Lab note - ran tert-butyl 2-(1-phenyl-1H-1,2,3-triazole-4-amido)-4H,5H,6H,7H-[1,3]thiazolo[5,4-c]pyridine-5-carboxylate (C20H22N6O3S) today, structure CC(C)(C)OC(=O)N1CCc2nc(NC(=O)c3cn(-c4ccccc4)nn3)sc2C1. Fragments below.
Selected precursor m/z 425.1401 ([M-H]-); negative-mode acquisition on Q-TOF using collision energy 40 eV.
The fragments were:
Dominant [above 30% of base peak]: 116.051, 149.018 [C7H5N2S-] | Intermediate [5-30%]: 125.018 [C5H5N2S-], 137.018 [C6H5N2S-], 153.037, 178.045 [C8H8N3S-], 240.060, 254.097 [C11H16N3O2S-], 268.055, 269.086, 297.083 [C15H13N4OS-] | Minor [below 5%]: 83.991 [C3H2NS-], 111.002 [C4H3N2S-], 139.033 [C6H7N2S-], 141.047, 183.044, 184.052, 220.110, 253.089, 255.046
